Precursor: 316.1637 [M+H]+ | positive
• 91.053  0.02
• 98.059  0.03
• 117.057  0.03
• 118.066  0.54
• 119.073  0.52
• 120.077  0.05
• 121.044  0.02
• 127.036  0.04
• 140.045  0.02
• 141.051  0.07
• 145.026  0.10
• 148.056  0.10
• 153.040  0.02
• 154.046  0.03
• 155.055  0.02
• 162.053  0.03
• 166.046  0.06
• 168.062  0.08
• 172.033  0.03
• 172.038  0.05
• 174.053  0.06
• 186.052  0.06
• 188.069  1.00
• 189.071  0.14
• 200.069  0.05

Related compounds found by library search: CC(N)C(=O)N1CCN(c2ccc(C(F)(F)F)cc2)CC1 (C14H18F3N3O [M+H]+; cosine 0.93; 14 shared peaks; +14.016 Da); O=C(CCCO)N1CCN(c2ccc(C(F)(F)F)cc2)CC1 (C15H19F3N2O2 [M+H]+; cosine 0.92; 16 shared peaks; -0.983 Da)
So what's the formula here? C15H20F3N3O
Name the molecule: 2-amino-1-{4-[4-(trifluoromethyl)phenyl]piperazin-1-yl}butan-1-one
Structure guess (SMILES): CCC(N)C(=O)N1CCN(c2ccc(C(F)(F)F)cc2)CC1
Instrument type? Bruker timsTOF Pro 2
Collision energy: 60 eV
CCS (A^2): 170.1
